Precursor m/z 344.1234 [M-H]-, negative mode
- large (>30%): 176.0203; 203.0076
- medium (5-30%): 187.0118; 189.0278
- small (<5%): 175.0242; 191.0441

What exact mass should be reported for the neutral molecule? 345.1300. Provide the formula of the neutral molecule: C15H18F3N3O3. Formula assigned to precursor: C15H17F3N3O3-. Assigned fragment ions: 203.0076 C7H2F3N2O2-, 189.0278 C7H4F3N2O-, 176.0203 C6H3F3N2O-. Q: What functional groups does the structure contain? methoxy; urea; pyridine; morpholine; trifluoromethyl. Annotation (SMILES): COc1cc(C(F)(F)F)ncc1NC(=O)N1CCOCC1C1CC1. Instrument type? Bruker timsTOF Pro 2. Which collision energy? 40 eV. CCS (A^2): 177.1.
